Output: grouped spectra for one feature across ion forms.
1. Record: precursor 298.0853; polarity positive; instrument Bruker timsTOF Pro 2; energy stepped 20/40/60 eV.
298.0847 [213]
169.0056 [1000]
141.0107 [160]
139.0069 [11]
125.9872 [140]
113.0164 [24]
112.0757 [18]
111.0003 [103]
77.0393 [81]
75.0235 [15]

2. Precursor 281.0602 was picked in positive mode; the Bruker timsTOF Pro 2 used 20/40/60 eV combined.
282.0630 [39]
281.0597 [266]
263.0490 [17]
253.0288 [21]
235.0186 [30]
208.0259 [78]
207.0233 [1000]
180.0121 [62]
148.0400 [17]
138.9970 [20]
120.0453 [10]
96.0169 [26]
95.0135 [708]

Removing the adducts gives 280.0515 from 298.0853 as [M+NH4]+, 280.0529 from 281.0602 as [M+H]+.
formula	C12H12N2O4S
fragments	from the [M+H]+ precursor, 207.0233 C9H7N2O2S+, 95.0135 C5H3O2+
smiles	CCOC(=O)Cc1csc(NC(=O)c2ccco2)n1
